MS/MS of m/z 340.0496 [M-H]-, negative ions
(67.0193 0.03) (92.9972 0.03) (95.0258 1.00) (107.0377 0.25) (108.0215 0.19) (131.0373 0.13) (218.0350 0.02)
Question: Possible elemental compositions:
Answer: C17H12ClN3O3 (+0.5 ppm), C11H16FNO8S (-3.5 ppm), C10H14F2N3O6P (-5.7 ppm); 100 CHNOPSFCl formulas within 10 ppm
Question: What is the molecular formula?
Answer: C17H12ClN3O3
Question: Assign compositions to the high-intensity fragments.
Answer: 95.0258 C4H3N2O-
Question: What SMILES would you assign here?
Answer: C(=O)(Nc1ccc(Oc2cccc(Cl)c2)cc1)c1ccc(=O)[nH]n1
Question: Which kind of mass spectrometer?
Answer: Bruker timsTOF Pro 2
Question: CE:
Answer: 60 eV
Question: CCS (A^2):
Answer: 190.1
